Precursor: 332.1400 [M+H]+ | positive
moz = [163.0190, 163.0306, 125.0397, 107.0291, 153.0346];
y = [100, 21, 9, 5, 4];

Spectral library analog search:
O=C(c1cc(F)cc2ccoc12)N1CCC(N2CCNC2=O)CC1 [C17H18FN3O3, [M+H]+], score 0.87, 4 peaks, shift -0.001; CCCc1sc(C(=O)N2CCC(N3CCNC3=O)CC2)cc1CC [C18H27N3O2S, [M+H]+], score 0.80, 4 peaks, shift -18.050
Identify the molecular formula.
C17H18FN3O3
Substructures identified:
amide; urea; benzene ring; piperidine; furan; aryl fluoride
Proposed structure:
Fc1ccc(C(=O)N2CCCC(N3CCNC3=O)C2)c2ccoc12
MS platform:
Orbitrap ID-X
Which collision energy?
NCE 60
